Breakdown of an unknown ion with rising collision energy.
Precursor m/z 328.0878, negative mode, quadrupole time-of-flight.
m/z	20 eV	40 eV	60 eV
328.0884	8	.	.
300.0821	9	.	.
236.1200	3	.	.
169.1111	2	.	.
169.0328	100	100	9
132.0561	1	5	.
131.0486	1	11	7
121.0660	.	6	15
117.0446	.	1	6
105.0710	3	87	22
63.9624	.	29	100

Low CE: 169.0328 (C8H9O2S-) most intense. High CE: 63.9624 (O2S-) most intense.
{"adduct": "[M-H]-", "fragments": "169.0328 C8H9O2S-; 105.0710 C8H9-; 63.9624 O2S-", "formula": "C15H15N5O2S", "smiles": "Cc1ccc(C)c(S(=O)(=O)Nc2ccccc2-n2cnnn2)c1"}
